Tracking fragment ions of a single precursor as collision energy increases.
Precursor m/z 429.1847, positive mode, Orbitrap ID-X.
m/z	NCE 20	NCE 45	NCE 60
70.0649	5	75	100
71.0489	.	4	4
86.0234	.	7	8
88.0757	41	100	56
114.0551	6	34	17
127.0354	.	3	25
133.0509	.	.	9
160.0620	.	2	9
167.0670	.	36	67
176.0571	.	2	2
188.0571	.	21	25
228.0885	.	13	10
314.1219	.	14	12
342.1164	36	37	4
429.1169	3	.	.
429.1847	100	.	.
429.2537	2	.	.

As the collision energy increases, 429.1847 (C21H23F2N6O2+) gives way to 70.0649 (C4H8N+) as the dominant ion.
ADDUCT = [M+H]+
FORMULA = C21H22F2N6O2
SMILES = O=C(Nc1cnn2ccc(N3CCCC3c3cc(F)ccc3F)nc12)N1CCC(O)C1
NAME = Larotrectinib
